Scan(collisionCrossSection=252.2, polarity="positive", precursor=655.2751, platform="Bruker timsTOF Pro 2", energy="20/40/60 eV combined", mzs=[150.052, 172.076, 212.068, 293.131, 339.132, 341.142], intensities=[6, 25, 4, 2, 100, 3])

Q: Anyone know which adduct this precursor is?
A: [2M+Na]+
Q: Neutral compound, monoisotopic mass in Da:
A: 316.1423
Q: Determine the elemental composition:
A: C17H20N2O4
Q: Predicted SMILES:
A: CCn1cc(C(=O)N2CCCC(O)(C(=O)O)C2)c2ccccc21
